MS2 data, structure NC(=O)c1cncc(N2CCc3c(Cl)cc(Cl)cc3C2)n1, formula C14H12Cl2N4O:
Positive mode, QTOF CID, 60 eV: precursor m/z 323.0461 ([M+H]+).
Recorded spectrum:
strong (>30%): 115.055 149.017 150.024 154.066 164.027 165.034 182.977 184.981 197.988 200.004
medium (5-30%): 81.046 96.057 130.066 137.016 162.024 172.993 188.027 189.034 195.972 248.998
